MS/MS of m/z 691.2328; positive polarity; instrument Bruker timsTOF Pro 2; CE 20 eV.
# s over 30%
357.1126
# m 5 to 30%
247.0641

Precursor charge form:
[2M+Na]+
Identify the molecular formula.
C14H18N6O2S
Precursor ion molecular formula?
C28H36N12NaO4S2+
Anyone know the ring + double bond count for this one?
9
